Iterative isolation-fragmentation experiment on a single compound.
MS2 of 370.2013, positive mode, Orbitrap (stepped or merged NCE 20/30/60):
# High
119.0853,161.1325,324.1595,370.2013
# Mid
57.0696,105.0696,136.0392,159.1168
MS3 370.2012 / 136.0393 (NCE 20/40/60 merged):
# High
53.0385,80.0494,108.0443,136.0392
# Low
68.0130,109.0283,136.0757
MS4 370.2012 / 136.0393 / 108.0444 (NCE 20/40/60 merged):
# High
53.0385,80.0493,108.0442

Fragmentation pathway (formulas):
C22H28NO4+, minus C15H22O2 gives C7H6NO2+, minus CO gives C6H6NO+
Adduct	[M+H]+
Formula	C22H27NO4
Smiles	CCOC(=O)c1cc(NC(=O)C(C)c2ccc(CC(C)C)cc2)ccc1O
